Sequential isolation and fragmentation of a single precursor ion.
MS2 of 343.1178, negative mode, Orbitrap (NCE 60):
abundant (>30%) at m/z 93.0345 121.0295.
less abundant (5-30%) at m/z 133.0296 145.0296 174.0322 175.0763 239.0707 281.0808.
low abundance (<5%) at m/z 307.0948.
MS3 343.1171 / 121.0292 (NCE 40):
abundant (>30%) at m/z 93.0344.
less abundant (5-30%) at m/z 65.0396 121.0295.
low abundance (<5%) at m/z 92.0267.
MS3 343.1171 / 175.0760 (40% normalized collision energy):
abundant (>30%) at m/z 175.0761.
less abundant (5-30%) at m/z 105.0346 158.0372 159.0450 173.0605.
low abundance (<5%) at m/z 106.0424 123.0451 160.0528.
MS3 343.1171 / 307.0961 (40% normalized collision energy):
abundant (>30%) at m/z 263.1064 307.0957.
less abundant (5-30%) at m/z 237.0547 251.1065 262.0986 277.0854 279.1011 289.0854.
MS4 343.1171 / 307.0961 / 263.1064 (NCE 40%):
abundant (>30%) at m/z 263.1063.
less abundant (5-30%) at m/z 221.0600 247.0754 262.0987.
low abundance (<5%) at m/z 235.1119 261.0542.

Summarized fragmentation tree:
C19H19O6-, minus C12H14O4 gives C7H5O2-
C19H19O6-, minus C8H8O4 gives C11H11O2-
C19H19O6-, minus H4O2 gives C19H15O4-, minus CO2 gives C18H15O2-
adduct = [M-H]-
formula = C19H20O6
class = Tetralins
smiles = CC1CC(=O)C2=C(C1)CC(O)C1(O)C2C(=O)c2cccc(O)c2C1O
name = Elmycin A
main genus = Streptomyces
